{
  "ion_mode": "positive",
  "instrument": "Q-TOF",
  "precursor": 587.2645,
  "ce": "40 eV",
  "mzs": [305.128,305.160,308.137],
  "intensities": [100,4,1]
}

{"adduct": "[2M+Na]+", "neutral_mass": "282.1380", "formula": "C14H19FN2O3"}
